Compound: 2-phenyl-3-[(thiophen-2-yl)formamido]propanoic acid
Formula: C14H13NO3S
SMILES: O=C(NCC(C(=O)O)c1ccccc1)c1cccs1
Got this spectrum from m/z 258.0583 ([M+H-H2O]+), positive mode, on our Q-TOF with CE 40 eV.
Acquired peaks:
77.0388:2 [C6H5+]; 103.0546:26 [C8H7+]; 110.9903:100 [C5H3OS+]
